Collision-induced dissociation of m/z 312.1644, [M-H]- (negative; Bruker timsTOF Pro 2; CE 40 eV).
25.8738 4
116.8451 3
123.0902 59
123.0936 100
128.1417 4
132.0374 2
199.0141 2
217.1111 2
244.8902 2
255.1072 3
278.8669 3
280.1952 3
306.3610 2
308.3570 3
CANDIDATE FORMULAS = C14H21F2N5O (+0.8 ppm), C14H29F2NS2 (+2.3 ppm), C14H24FN5S (-6.3 ppm), C13H29Cl2N3O (+9.3 ppm); 23 CHNOPSFCl formulas within 10 ppm
FORMULA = C14H21F2N5O
SMILES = CC1(CCNC(=O)c2cnnn2C2CCNCC2)CC1(F)F
